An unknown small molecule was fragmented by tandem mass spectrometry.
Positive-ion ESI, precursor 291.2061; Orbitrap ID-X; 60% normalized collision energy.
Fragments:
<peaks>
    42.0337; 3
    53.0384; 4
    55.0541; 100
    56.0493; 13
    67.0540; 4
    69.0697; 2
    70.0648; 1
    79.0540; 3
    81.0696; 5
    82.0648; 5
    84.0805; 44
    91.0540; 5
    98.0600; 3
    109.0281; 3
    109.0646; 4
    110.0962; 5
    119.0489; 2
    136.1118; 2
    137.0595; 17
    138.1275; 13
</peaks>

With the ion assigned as [M+H]+, the free molecule has mass 291.2061 - 1.0073 = 290.1988.
Only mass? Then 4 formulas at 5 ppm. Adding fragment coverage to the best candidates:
C12H27ClN6 +0.9 ppm, 84%
C17H26N2O2 -2.1 ppm, 100%
C10H23FN8O +3.2 ppm, 89%
C10H26N8S -4.4 ppm, 86%
For C17H26N2O2, m/z 137.0595 corresponds to C8H9O2+; C10H23FN8O offers no such fragment.
Best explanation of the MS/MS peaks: C17H26N2O2 (-2.1 ppm, RDBE 6).
Fragment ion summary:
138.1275 C9H16N+, loss of C8H11NO2
137.0595 C8H9O2+, loss of C9H18N2
110.0962 C7H12N+, loss of C10H15NO2
84.0805 C5H10N+, loss of C12H17NO2; tetrahydropyridinium (piperidine type)
81.0696 C6H9+, loss of C11H18N2O2
56.0493 C3H6N+, loss of C14H21NO2
55.0541 C4H7+, loss of C13H20N2O2
Substructures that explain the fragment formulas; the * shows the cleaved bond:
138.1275 *C1CCN(CC2CC2)CC1
137.0595 *C(=O)c1occc1C(C)C
55.0541 *CC1CC1
Note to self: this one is CC(C)c1ccoc1C(=O)NC1CCN(CC2CC2)CC1, C17H26N2O2.
